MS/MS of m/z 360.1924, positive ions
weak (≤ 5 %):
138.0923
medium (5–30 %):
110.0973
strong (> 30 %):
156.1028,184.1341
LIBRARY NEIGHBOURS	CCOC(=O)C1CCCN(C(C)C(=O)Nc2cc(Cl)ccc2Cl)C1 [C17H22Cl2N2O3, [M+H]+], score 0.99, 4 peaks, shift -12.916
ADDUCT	[M+H]+
NEUTRAL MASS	359.1845
CANDIDATE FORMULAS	C19H25N3O4 (+1.7 ppm), C22H24F3N (-2.7 ppm), C14H26ClN7O2 (+4.1 ppm), C18H28F2NO2P (+7.1 ppm); 50 CHNOPSFCl formulas within 10 ppm
FORMULA	C19H25N3O4
FRAGMENTS	184.1341 C10H18NO2+; 156.1028 C8H14NO2+; 138.0923 C8H12NO+; 110.0973 C7H12N+
SMILES	C1(C(=O)OCC)CCCN(C(C)C(=O)N2CC(=O)Nc3ccccc32)C1
INSTRUMENT	Bruker timsTOF Pro 2
COLLISION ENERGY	40 eV
CCS	187.7
